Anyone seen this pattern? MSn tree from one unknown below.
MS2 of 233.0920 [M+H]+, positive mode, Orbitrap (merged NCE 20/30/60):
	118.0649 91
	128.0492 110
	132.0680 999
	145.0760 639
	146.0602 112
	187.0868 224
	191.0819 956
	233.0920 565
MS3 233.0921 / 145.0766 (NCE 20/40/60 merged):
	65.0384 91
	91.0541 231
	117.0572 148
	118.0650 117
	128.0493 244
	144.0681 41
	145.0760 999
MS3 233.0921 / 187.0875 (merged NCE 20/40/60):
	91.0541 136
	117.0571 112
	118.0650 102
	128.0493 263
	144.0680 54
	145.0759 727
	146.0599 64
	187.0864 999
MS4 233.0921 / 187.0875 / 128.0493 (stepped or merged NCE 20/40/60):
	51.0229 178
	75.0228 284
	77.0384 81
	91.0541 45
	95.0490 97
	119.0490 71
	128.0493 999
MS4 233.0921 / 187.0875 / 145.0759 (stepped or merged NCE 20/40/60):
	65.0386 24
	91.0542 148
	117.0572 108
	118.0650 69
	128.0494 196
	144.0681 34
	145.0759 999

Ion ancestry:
C12H13N2O3+, minus C3H4O3 gives C9H9N2+
C12H13N2O3+, minus CH2O2 gives C11H11N2O+, minus C2H5NO gives C9H6N+
C12H13N2O3+, minus CH2O2 gives C11H11N2O+, minus C2H2O gives C9H9N2+
FORMULA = C12H12N2O3
SMILES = CC(=O)Nc1cccc2c1ccn2CC(=O)O
